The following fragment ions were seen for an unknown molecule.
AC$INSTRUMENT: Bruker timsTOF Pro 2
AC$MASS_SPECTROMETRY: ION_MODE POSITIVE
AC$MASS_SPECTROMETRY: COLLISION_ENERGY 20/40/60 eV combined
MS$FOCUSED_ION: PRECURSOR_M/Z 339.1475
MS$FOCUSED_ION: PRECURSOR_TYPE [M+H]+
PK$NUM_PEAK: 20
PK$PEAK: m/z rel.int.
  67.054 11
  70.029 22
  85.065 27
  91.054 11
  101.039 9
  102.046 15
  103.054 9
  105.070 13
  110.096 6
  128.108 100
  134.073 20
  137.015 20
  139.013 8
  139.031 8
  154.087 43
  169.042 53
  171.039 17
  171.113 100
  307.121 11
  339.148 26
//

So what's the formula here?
C17H23ClN2O3
Compound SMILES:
COCC(NC(=O)N1CCOC2CCCC21)c1ccc(Cl)cc1
